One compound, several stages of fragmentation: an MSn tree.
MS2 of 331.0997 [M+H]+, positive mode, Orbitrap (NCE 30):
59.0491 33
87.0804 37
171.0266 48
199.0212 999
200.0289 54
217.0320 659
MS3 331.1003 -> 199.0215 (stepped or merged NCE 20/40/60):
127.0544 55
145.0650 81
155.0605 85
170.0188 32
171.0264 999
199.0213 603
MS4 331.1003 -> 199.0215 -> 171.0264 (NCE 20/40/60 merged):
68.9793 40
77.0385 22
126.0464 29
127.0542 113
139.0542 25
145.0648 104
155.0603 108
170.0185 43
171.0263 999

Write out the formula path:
C18H19O4S+ -(C6H12O3)-> C12H7OS+ -(CO)-> C11H7S+
1. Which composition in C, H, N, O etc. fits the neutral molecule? C18H18O4S
2. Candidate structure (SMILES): CCOC(=O)C(C)(C)Oc1cccc2c3ccccc3[s+]([O-])c12
3. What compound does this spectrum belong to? ethyl 2-methyl-2-[(5-oxidodibenzo[b,d]thien-4-yl)oxy]propanoate
